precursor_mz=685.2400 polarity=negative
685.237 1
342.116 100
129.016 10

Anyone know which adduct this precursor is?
[2M-H]-
What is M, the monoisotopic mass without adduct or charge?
343.1231
Composition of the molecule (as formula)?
C16H19F2NO5
Structure, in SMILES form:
CC(Oc1ccc(F)c(F)c1)C(=O)N(CC(=O)O)C1CCOCC1
Instrument:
Bruker timsTOF Pro 2
Which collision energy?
20 eV
CCS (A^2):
253.6
